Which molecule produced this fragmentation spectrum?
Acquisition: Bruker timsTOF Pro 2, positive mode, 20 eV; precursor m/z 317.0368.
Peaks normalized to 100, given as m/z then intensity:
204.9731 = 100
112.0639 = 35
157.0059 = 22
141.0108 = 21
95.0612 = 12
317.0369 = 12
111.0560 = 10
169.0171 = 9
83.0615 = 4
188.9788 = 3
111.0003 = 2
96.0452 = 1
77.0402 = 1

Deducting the [M+H]+ adduct from the precursor gives 317.0368 - 1.0073 = 316.0295 Da.
Of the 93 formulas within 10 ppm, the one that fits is C12H13ClN2O4S (+3.4 ppm, RDBE 7).
Product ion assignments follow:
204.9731 C7H6ClO3S+, loss of C5H8N2O
157.0059 C5H5N2O2S+, loss of C7H9ClO2
141.0108 C7H6ClO+, loss of C5H8N2O3S
112.0639 C5H8N2O+, loss of C7H6ClO3S
111.0560 C5H7N2O+, loss of C7H7ClO3S
95.0612 C5H7N2+, loss of C7H7ClO4S
83.0615 C4H7N2+, loss of C8H7ClO4S
Fragment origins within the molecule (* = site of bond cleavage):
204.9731 *S(=O)(=O)c1ccc(OC)c(Cl)c1
141.0108 *c1ccc(OC)c(Cl)c1
112.0639 *NCCc1cnoc1
111.0560 *NCCc1cnoc1
Identified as COc1ccc(S(=O)(=O)NCCc2cnoc2)cc1Cl (molecular formula C12H13ClN2O4S).
